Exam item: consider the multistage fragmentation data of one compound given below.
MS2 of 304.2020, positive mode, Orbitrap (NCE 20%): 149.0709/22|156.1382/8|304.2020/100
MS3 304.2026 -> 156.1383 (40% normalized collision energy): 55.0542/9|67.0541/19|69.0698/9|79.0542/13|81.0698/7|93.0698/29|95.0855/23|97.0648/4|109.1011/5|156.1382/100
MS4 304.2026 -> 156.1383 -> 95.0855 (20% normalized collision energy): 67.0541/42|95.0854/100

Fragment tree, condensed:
C17H26N3O2+ -(C8H8N2O)-> C9H18NO+ -(C2H7NO)-> C7H11+
{"adduct": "[M+H]+", "formula": "C17H25N3O2", "smiles": "Cc1cncc(CNC(=O)N2CCCC3(CCOCC3)C2)c1"}
